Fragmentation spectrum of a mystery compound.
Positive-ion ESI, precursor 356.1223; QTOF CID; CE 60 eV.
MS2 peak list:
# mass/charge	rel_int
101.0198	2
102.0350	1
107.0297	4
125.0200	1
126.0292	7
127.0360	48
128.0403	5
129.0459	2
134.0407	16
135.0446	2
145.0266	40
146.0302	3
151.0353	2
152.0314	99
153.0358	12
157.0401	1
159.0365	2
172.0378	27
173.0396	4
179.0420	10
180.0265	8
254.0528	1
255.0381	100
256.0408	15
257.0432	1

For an [M+H]+ ion, the uncharged species has mass 356.1223 - 1.0073 = 355.1150 Da.
Considering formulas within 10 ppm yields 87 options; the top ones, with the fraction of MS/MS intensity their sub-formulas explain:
C18H20ClF2NO2 -0.1 ppm, 96%
C17H20F2NO3P +0.4 ppm, 96%
C11H14FN9O4 -0.7 ppm, 95%
C16H16F3N3O3 +1.8 ppm, 96%
C12H15F2N9S +3.1 ppm, 96%
C16H16F3N3O3 and C12H15F2N9S tie on the fragments. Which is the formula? C16H16F3N3O3 (+1.8 ppm, RDBE 9).
Subformula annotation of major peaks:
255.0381 C11H6F3N2O2+, loss of C5H11NO
179.0420 C9H5F2N2+, loss of C7H12FNO3
145.0266 C7H4F3+, loss of C9H13N3O3
126.0292 C4H4N3O2+, loss of C12H13F3O
107.0297 C7H4F+, loss of C9H13F2N3O3
Which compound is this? 4-hydroxy-N-[(oxolan-3-yl)methyl]-1-[2-(trifluoromethyl)phenyl]-1H-pyrazole-3-carboxamide, C16H16F3N3O3, SMILES O=C(NCC1CCOC1)c1nn(-c2ccccc2C(F)(F)F)cc1O.
The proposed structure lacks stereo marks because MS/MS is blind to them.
